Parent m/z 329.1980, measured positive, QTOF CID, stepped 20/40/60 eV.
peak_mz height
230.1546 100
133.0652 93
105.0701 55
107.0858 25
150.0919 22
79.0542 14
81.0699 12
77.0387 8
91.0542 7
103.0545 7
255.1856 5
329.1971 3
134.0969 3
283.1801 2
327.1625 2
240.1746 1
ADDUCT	[M+H]+
FORMULA	C18H24N4O2
SMILES	Cc1ccc(C)c(C(=O)NC2CCCCC2n2cc(CO)nn2)c1
